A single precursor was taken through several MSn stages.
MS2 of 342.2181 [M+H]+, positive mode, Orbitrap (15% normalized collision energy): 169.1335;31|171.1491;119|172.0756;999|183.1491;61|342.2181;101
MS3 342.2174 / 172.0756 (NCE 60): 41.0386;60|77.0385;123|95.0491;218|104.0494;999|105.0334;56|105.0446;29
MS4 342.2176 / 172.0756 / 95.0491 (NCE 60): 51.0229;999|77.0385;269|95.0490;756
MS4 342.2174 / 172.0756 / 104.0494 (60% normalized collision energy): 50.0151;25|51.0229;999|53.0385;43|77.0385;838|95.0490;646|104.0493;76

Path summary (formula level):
C20H28N3O2+, minus C9H18N2O gives C11H10NO+, minus C5H3N gives C6H7O+
formula: C20H27N3O2
smiles: n1c(-c2ccccc2)oc(CN2CCN(CC3CCCO3)CC2)c1C
